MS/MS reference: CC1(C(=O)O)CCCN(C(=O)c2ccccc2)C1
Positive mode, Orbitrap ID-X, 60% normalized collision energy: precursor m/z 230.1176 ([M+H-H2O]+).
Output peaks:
strong (>30%): 105.0332 95.0488
medium (5-30%): 77.0382 53.0383
